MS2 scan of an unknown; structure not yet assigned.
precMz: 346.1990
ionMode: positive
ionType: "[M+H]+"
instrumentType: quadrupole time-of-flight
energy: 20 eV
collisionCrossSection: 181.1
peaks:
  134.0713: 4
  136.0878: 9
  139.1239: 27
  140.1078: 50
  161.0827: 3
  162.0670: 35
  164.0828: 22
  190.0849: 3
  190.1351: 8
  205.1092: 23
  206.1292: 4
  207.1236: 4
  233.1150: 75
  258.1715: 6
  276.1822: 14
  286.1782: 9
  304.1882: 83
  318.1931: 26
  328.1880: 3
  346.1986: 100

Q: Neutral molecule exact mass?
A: 345.1913
Q: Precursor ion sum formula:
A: C16H24N7O2+
Q: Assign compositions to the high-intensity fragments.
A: 304.1882 C14H22N7O+, 233.1150 C10H13N6O+, 140.1078 C8H14NO+
Q: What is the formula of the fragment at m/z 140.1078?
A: C8H14NO+
Q: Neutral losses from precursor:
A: C2H2O (ketene) to 304.1882
Q: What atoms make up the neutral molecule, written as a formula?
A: C16H23N7O2
Q: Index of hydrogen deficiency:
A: 9
Q: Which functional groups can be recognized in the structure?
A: amide; piperazine; pyrazole
Q: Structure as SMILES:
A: CC(=O)N1CCN(C(=O)c2nnn(-c3ccn(C)n3)c2C)C(C)(C)C1
